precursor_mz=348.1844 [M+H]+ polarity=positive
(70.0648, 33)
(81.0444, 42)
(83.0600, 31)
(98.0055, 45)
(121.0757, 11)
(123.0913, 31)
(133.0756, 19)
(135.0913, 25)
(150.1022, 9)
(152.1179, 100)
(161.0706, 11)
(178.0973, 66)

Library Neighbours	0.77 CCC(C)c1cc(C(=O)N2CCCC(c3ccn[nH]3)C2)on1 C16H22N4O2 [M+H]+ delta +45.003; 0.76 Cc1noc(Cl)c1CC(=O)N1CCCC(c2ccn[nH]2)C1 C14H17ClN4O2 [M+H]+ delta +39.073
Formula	C17H25N5OS
Fragments	178.0973 C9H12N3O+; 152.1179 C8H14N3+; 98.0055 C4H4NS+; 81.0444 C4H5N2+; 70.0648 C4H8N+
Smiles	CC(C)(C)n1cncc1C1CCCN(C(=O)NCc2nccs2)C1
Instrument	Orbitrap ID-X
Collision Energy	NCE 60
